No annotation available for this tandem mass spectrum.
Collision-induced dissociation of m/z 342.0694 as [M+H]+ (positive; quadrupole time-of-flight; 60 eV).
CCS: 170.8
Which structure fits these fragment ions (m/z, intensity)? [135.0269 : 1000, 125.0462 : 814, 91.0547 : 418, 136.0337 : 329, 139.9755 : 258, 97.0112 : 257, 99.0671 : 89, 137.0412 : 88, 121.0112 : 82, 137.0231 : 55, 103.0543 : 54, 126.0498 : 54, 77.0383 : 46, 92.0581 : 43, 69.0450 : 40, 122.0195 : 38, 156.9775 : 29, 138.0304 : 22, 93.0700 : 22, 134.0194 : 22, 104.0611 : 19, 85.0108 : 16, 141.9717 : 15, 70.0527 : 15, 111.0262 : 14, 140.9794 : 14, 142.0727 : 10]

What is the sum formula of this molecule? C12H15N5O3S2. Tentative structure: CC1CC(NC(=O)Nc2cn(C)nn2)c2ccsc2S1(=O)=O.
